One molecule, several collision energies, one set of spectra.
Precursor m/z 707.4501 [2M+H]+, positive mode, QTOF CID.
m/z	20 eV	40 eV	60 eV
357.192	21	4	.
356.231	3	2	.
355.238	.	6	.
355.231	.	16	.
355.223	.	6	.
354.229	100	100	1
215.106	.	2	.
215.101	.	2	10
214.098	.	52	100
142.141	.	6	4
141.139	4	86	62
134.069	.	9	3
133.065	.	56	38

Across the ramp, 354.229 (C20H28N5O+) is the base peak at the low end and 214.098 (C12H12N3O+) at the high end.
Question: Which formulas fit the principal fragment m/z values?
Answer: 354.229 C20H28N5O+, 214.098 C12H12N3O+, 141.139 C8H17N2+
Question: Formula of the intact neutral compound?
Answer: C20H27N5O
Question: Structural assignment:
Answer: Cc1nn(-c2ccccc2)c(C)c1NC(=O)N1CC2CCCN2CC1C
